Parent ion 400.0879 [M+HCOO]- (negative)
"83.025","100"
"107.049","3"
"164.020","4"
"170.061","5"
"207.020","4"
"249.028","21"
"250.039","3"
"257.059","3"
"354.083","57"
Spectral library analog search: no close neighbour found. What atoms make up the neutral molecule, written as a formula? C16H16ClF2N3O2. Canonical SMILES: C(NC(=O)C1CCC(F)(F)C1)(c1ccc(Cl)cc1)c1noc(C)n1. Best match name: N-[(4-chlorophenyl)(5-methyl-1,2,4-oxadiazol-3-yl)methyl]-3,3-difluorocyclopentane-1-carboxamide. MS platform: Bruker timsTOF Pro 2. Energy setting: 20/40/60 eV combined. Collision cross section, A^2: 261.3.
